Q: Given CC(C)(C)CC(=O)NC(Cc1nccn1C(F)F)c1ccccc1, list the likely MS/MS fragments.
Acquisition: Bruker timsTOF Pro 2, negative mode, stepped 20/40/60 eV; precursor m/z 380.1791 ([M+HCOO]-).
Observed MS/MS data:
high (above 30% of base peak): m/z 284.179 334.175 [C18H22F2N3O-]
mid (5-30%): m/z 81.046 [C4H5N2-] 91.031 [C5H3N2-] 114.093 [C6H12NO-] 186.104 [C11H12N3-]
low (below 5%): m/z 131.043 [C5H5F2N2-]
